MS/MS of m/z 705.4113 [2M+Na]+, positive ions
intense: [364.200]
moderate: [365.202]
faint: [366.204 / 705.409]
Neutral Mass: 341.2103
Formula: C20H27N3O2
Instrument: Bruker timsTOF Pro 2
Collision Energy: 20 eV
Ccs: 247.6
